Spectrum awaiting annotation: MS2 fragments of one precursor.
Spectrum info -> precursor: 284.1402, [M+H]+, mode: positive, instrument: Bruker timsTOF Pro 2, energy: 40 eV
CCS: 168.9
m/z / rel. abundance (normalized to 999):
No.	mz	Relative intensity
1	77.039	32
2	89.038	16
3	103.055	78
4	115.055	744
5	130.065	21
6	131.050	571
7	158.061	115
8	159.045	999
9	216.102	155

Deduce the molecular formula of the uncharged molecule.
C16H17N3O2
What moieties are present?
amide, benzene ring, pyrazole
What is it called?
N-[1-(1H-pyrazol-1-yl)propan-2-yl]-2H-chromene-3-carboxamide
Compound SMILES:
CC(Cn1cccn1)NC(=O)C1=Cc2ccccc2OC1
